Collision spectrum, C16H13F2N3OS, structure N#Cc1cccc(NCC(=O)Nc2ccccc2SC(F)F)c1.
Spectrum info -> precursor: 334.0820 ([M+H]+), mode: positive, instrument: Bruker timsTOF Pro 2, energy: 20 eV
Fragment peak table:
131.0609 999 C8H7N2+
136.0221 482 C7H6NS+
148.0220 82 C8H6NS+
156.0283 259 C7H7FNS+
176.0345 126 C7H8F2NS+
266.0751 21 C15H12N3S+
Collision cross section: 180.3
